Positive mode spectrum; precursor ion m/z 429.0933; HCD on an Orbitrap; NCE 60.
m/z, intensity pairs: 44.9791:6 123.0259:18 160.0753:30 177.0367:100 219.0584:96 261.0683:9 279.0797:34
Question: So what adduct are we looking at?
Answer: [M+H]+
Question: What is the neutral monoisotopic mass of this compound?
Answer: 428.0864
Question: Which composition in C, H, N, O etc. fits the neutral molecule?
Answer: C21H20N2O4S2
Question: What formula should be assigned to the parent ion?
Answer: C21H21N2O4S2+
Question: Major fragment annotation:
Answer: 279.0797 C13H15N2O3S+, 261.0683 C13H13N2O2S+, 219.0584 C11H11N2OS+, 123.0259 C7H7S+, 44.9791 CHS+
Question: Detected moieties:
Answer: carboxylic acid, amide, methoxy, thioether, benzene ring, thiazole
Question: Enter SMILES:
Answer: OC(=O)CCc1sc(NC(=O)CSc2ccccc2)nc1-c1ccc(OC)cc1
